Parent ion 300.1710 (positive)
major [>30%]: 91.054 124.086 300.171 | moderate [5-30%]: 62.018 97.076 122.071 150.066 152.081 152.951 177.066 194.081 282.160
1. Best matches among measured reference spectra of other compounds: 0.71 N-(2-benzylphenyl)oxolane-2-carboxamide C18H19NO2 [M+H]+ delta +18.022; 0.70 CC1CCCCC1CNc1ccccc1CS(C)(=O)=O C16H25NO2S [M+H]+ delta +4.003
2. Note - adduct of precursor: [M+H]+
3. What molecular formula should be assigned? C17H21N3O2
4. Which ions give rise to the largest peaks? 282.160 C17H20N3O+; 177.066 C9H9N2O2+; 152.081 C7H10N3O+; 150.066 C7H8N3O+; 124.086 C6H10N3+; 122.071 C6H8N3+; 97.076 C5H9N2+; 91.054 C7H7+
5. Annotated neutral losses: H2O (water) to 282.160
6. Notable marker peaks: 91.054 = benzyl/tropylium
7. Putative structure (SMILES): c1ccccc1CCC(C)(O)C(=O)N1CCCc2[nH]ncc21
8. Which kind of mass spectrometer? Orbitrap ID-X
9. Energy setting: NCE 30
